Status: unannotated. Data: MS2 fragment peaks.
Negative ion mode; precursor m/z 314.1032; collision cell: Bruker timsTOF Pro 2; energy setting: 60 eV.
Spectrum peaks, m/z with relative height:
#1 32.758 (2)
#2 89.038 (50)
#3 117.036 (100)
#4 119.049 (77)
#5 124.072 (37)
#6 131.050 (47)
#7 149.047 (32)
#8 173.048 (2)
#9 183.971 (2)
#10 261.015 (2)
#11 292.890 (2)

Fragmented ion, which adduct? [M-H]-
Calc. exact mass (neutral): 315.1107
What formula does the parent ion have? C17H16NO5-
Note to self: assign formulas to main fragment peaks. 131.050 C9H7O-, 119.049 C8H7O-, 117.036 C8H5O-, 89.038 C7H5-
Interpret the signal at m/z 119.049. C8H7O-
Which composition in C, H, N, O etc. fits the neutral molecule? C17H17NO5
How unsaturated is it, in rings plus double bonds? 10
Can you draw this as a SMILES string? Cc1oc(CN(C)C(=O)C2Cc3ccccc3O2)cc1C(=O)O
